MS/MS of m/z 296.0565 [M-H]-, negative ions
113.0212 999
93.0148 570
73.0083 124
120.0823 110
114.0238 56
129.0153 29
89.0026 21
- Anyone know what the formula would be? C14H13F2NO2S
- Which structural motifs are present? aniline nitrogen, sulfonamide, benzene ring, aryl fluoride
- Which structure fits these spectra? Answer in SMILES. Cc1cccc(C)c1NS(=O)(=O)c1ccc(F)c(F)c1
- Instrument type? Bruker timsTOF Pro 2
- Collision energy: 60 eV
- Collision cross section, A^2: 158.3
